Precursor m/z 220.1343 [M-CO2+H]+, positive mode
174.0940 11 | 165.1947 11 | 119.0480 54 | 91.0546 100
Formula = C14H17NO4
Fragments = 119.0480 C8H7O+, 91.0546 C7H7+
Smiles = Cc1ccccc1C(=O)N1CCC(O)(C(=O)O)CC1
Instrument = Bruker timsTOF Pro 2
Collision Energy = 20/40/60 eV combined
